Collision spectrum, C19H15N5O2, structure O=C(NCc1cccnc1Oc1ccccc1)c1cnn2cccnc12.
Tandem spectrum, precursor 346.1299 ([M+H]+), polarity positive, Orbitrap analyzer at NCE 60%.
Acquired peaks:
96.0440 = 4% / 129.0695 = 30% / 146.0345 = 100% / 156.0804 = 25%
164.0451 = 57% / 166.0649 = 5% / 183.0676 = 7% / 184.0754 = 36%
